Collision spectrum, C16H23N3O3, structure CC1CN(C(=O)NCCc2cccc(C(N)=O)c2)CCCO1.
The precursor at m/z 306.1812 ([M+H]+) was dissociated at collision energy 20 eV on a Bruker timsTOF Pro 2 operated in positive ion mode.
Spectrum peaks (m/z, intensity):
strong (>30%): 116.108 [C6H14NO+]
medium (5-30%): 289.155 [C16H21N2O3+] 114.092 [C6H12NO+] 306.182 [C16H24N3O3+]
weak (<5%): 142.087 [C7H12NO2+] 98.097 [C6H12N+]
